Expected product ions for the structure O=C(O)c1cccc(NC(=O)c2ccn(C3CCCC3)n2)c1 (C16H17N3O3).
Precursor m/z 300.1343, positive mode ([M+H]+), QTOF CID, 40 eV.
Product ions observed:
# above 30% of base peak
95.025 [C4H3N2O+]
# 5-30%
120.045 [C7H6NO+], 163.087 [C9H11N2O+]
# below 5%
92.050 [C6H6N+]
